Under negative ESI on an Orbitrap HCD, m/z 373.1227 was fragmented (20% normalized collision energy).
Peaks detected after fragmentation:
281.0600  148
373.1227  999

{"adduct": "[M-H]-", "candidate_formulas": "C19H22N2O4S (-0.1 ppm), C12H16F6N6O (+2.7 ppm), C12H25ClFN4O4P (+3.7 ppm), C21H23ClO4 (+4.0 ppm), C10H21F3N8S2 (+4.6 ppm); 60 CHNOPSFCl formulas within 5 ppm", "formula": "C19H22N2O4S", "precursor_ion": "C19H21N2O4S-", "fragments": "281.0600 C12H13N2O4S-", "smiles": "C1CCC(CNS(=O)(=O)c2ccc(NC(=O)Cc3ccccc3)cc2)O1"}
